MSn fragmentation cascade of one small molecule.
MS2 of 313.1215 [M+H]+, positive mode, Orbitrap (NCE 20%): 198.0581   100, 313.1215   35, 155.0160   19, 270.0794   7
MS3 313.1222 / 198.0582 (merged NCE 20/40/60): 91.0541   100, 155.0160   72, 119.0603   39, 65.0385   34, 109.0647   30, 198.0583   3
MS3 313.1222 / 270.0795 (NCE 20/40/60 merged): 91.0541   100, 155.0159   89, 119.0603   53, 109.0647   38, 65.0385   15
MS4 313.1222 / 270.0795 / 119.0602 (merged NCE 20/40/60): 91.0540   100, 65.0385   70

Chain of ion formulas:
C14H21N2O4S+, minus C5H9NO2 gives C9H12NO2S+
C14H21N2O4S+, minus C2H5N gives C12H16NO4S+
Neutral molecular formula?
C14H20N2O4S
Structure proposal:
Cc1ccc(S(=O)(=O)N(C)CC(=O)N2CCOCC2)cc1
